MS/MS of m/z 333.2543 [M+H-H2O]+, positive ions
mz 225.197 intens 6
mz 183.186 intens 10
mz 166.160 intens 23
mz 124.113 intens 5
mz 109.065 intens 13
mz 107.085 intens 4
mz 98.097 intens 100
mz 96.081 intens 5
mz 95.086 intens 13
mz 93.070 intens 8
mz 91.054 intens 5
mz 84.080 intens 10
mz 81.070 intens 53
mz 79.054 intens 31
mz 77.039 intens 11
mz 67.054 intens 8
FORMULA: C20H34N2O3
FRAGMENTS: 183.186 C11H23N2+; 166.160 C11H20N+; 109.065 C7H9O+; 98.097 C6H12N+; 95.086 C7H11+; 81.070 C6H9+; 79.054 C6H7+; 77.039 C6H5+
RDBE: 5
SMILES: CC(=O)N1CCCCCC1C1CCN(C(=O)CC2(O)CCCC2)CC1
NAME: 1-[4-(1-acetylazepan-2-yl)piperidin-1-yl]-2-(1-hydroxycyclopentyl)ethan-1-one
INSTRUMENT: Bruker timsTOF Pro 2
COLLISION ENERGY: 60 eV
CCS: 179.2
